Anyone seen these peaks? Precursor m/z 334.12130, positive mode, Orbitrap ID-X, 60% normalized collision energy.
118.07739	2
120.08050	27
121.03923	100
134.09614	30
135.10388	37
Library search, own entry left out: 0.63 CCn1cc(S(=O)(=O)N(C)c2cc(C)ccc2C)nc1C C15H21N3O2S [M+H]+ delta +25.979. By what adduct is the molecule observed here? [M+H]+. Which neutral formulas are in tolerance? C13H17F2N3O5 (+1.2 ppm), C16H19N3O3S (-2.1 ppm), C8H18ClF2N7O3 (+3.8 ppm), C11H22F2NO6P (-3.8 ppm); 35 CHNOPSFCl formulas within 5 ppm. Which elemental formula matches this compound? C16H19N3O3S. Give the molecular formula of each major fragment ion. 135.10388 C9H13N+, 134.09614 C9H12N+, 121.03923 C6H5N2O+, 120.08050 C8H10N+. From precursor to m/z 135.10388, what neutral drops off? C7H7N2O3S. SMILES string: Cc1ccc(C)c(N(CC(=O)Nc2cccnc2)S(C)(=O)=O)c1.
